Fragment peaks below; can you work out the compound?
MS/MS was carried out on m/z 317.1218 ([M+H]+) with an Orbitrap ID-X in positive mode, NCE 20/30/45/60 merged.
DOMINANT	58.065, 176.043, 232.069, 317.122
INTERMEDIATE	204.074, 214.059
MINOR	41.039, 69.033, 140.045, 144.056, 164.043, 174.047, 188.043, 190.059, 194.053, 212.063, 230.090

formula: C13H15F3N4O2
smiles: O=C(NC1CC1)C1CN(c2nccc(C(F)(F)F)n2)CCO1
